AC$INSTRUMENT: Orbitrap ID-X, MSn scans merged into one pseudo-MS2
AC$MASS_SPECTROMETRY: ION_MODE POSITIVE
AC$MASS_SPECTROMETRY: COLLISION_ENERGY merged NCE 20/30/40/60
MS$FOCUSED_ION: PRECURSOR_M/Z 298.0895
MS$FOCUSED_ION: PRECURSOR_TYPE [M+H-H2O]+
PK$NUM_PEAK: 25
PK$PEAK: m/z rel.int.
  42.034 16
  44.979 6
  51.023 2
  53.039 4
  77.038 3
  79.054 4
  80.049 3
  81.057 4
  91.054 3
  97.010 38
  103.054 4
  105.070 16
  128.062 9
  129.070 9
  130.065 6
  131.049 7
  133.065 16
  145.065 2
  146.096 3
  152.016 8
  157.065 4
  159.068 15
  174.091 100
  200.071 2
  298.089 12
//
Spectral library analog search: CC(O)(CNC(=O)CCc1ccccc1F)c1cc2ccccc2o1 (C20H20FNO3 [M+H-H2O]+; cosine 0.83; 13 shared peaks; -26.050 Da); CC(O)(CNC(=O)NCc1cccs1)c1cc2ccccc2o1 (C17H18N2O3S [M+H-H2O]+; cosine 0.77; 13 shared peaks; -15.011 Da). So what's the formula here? C17H17NO3S. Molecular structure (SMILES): CC(O)(CNC(=O)Cc1ccsc1)c1cc2ccccc2o1.
